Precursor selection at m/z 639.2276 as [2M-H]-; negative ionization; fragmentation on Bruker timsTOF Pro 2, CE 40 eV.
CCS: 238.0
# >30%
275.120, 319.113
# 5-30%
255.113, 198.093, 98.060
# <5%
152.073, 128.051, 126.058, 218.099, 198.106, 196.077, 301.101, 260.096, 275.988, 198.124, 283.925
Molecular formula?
C16H17FN2O4
Structure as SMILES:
CN(C(=O)C1(C(=O)O)CC1)C1CCN(c2ccccc2F)C1=O
